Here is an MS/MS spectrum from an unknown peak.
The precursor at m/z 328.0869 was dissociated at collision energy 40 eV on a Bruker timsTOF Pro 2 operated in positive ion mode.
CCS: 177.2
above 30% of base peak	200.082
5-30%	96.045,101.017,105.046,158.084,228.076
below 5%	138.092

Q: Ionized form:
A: [M+H]+
Q: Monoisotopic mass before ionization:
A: 327.0790
Q: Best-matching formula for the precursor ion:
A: C15H14N5O2S+
Q: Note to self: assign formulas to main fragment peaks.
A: 228.076 C12H10N3O2+, 200.082 C11H10N3O+, 105.046 C6H5N2+, 101.017 C3H5N2S+
Q: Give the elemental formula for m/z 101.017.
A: C3H5N2S+
Q: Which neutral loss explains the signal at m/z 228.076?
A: C3H4N2S
Q: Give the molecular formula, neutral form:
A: C15H13N5O2S
Q: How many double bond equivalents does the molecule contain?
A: 12
Q: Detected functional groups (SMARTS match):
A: amide; pyridine; thiazole; pyrimidine
Q: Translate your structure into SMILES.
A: Cc1nc(-c2cccnc2)[nH]c(=O)c1CC(=O)Nc1nccs1
Q: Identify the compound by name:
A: 2-[4-methyl-6-oxo-2-(pyridin-3-yl)-1,6-dihydropyrimidin-5-yl]-N-(1,3-thiazol-2-yl)acetamide
